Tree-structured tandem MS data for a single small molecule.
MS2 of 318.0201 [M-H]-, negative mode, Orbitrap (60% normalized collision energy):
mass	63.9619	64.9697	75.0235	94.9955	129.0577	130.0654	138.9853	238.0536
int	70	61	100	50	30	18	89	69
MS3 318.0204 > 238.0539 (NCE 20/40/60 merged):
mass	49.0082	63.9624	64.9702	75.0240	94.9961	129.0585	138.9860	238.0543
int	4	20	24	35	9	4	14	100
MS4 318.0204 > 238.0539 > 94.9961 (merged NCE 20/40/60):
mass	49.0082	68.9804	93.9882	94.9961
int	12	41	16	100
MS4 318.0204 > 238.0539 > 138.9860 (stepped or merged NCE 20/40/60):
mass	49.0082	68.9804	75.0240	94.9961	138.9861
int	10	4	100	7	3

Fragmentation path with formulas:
C12H13ClNO5S- -(CHClO2)-> C11H12NO3S- -(C5H9NO)-> C6H3O2S-
Molecular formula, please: C12H14ClNO5S. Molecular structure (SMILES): CC1(CNS(=O)(=O)c2ccc(C(=O)O)c(Cl)c2)COC1.
